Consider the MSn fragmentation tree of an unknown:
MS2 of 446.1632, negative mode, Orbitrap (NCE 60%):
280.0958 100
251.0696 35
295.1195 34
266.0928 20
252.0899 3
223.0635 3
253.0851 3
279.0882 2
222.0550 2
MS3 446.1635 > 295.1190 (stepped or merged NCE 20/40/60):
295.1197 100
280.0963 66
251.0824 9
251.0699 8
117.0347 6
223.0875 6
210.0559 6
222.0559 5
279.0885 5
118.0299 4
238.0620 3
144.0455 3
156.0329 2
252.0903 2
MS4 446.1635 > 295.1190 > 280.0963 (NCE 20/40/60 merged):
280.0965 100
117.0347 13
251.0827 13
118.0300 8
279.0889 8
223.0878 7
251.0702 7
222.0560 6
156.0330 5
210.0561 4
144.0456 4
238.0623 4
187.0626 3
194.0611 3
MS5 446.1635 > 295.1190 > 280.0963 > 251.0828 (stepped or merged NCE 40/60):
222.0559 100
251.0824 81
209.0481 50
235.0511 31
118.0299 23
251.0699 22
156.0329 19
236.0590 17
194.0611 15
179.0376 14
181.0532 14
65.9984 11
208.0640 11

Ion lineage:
C24H21FN5O3- -(C8H6FNO)-> C16H15N4O2- -(CH3)-> C15H12N4O2- -(HN2)-> C15H11N2O2-
Q: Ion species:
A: [M-H]-
Q: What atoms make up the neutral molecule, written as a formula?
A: C24H22FN5O3
Q: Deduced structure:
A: c1(OC)ccc(-c2cc3nc4c(c(=O)n3[nH]2)CN(C(=O)NCc2cccc(F)c2)CC4)cc1
